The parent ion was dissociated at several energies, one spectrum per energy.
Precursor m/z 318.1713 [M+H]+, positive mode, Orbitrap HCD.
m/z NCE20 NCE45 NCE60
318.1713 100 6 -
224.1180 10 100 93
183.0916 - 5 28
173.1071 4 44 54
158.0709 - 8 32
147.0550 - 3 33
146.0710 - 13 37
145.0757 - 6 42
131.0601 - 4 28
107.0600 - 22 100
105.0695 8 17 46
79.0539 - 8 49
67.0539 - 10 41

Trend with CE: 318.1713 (C19H20N5+) dominant early, 107.0600 (C6H7N2+) dominant late.
1. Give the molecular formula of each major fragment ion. 224.1180 C14H14N3+, 183.0916 C12H11N2+, 173.1071 C11H13N2+, 158.0709 C9H8N3+, 146.0710 C8H8N3+, 145.0757 C9H9N2+, 131.0601 C8H7N2+, 107.0600 C6H7N2+
2. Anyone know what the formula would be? C19H19N5
3. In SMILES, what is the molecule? c1ccc(N2CC3CCN(c4cnc5ccccc5n4)C3C2)nc1
4. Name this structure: 2-[5-(pyridin-2-yl)-octahydropyrrolo[3,4-b]pyrrol-1-yl]quinoxaline
